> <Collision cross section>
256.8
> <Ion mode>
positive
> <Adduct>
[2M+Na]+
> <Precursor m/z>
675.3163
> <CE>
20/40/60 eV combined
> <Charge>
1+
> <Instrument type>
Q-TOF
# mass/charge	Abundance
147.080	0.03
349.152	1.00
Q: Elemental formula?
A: C19H22N2O3
Q: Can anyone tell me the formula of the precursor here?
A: C38H44N4NaO6+
Q: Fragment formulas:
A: 349.152 C19H22N2NaO3+
Q: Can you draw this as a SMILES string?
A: O(CC(=O)N1CCCC1c1cc(C)on1)c1ccc2c(c1)CCC2
